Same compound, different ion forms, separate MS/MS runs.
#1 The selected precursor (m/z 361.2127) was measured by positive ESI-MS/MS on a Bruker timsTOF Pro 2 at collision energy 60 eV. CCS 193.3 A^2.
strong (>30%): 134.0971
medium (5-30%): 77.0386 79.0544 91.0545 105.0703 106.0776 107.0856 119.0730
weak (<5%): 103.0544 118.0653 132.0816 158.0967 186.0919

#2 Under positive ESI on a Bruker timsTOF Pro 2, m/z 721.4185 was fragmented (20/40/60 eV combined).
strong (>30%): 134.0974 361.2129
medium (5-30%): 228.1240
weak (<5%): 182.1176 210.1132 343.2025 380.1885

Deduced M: 360.2054 from 361.2127 as [M+H]+; 360.2056 from 721.4185 as [2M+H]+.
Molecular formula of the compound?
C20H28N2O4
MS2 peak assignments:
from the [2M+H]+ precursor, 361.2129 C20H29N2O4+, 228.1240 C11H18NO4+, 210.1132 C11H16NO3+, 134.0974 C9H12N+
Which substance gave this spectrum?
2-({[1-(3,4-dimethylphenyl)-6-oxopiperidin-3-yl]formamido}methyl)pentanoic acid
Annotated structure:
CCCC(CNC(=O)C1CCC(=O)N(c2ccc(C)c(C)c2)C1)C(=O)O
